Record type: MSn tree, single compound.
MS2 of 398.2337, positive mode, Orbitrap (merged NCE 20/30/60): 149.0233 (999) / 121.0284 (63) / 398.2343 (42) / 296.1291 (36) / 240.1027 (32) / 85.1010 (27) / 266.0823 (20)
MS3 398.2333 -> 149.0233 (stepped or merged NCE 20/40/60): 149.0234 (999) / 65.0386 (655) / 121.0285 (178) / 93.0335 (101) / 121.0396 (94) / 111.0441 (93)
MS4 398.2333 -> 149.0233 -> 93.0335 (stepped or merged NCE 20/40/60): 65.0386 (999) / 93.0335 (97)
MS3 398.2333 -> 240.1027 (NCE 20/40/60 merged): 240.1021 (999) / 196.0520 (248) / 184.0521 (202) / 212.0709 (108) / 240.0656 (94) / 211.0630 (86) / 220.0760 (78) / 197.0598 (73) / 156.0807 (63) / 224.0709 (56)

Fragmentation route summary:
C24H32NO4+ -(C16H27NO)-> C8H5O3+ -(C2O2)-> C6H5O+
C24H32NO4+ -(C9H18O2)-> C15H14NO2+
ADDUCT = [M+H]+
FORMULA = C24H31NO4
CLASS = Benzenoids > Benzene and substituted derivatives > Benzophenones
NAME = Diethylamino hydroxybenzoyl hexyl benzoate
SMILES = CCCCCCOC(=O)c1ccccc1C(=O)c1ccc(N(CC)CC)cc1O
